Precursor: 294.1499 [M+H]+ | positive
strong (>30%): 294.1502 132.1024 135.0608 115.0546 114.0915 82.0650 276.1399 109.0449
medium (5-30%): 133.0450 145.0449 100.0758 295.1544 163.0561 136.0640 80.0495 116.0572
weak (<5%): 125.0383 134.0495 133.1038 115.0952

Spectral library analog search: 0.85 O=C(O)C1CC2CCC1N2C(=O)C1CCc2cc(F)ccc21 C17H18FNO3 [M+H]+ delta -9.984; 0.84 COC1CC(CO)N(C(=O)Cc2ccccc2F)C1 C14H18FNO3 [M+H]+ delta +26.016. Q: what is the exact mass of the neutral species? 293.1427. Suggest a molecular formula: C16H20FNO3. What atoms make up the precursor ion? C16H21FNO3+. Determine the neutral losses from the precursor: H2O (water) to 276.1399. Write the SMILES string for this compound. COC1CC(CO)N(C(=O)CC=Cc2ccc(F)cc2)C1. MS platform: Bruker timsTOF Pro 2. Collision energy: stepped 20/40/60 eV. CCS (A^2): 171.5.
